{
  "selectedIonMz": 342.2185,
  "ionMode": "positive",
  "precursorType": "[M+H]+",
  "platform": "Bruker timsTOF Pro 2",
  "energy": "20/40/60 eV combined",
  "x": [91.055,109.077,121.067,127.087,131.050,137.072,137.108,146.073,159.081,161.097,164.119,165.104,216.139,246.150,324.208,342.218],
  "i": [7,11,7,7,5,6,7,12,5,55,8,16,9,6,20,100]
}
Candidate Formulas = C20H27N3O2 (+2.6 ppm), C17H31ClF3N (+4.4 ppm), C14H32ClN3O4 (+9.1 ppm); 29 CHNOPSFCl formulas within 10 ppm
Formula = C20H27N3O2
Neutral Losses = H2O (water) to 324.208
Smiles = CCn1ccnc1C1OCCC1NC1CCc2ccc(OC)cc2C1
